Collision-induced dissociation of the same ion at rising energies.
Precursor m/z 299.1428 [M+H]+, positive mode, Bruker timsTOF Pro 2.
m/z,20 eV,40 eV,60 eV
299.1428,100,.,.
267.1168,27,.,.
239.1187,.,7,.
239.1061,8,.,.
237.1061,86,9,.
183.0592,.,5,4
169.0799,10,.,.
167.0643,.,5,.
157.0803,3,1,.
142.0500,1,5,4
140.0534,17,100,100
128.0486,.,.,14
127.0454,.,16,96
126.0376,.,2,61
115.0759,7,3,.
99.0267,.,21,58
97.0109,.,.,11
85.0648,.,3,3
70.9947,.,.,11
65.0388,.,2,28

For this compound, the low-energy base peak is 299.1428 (C14H23N2O3S+) and the high-energy base peak is 140.0534 (C7H10NS+).
Major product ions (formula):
267.1168 C13H19N2O2S+; 237.1061 C12H17N2OS+; 169.0799 C8H13N2S+; 140.0534 C7H10NS+; 127.0454 C6H9NS+; 126.0376 C6H8NS+; 97.0109 C5H5S+; 65.0388 C5H5+
Elemental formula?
C14H22N2O3S
SMILES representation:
COC1(C(=O)NCCc2sc(C)nc2C)CCOCC1
Name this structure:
N-[2-(2,4-dimethyl-1,3-thiazol-5-yl)ethyl]-4-methoxyoxane-4-carboxamide
